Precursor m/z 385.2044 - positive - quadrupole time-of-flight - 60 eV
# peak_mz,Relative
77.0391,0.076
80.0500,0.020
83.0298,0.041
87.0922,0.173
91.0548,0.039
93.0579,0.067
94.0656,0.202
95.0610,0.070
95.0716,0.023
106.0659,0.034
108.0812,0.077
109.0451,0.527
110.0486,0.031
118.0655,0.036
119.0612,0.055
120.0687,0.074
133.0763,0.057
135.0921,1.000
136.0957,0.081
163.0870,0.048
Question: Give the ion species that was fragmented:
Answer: [M+H]+
Question: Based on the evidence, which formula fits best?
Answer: C21H25FN4O2
Question: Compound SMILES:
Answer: Cn1ncc2c1CC(C(=O)N1CCN(C(=O)Cc3ccccc3F)CC1)CC2
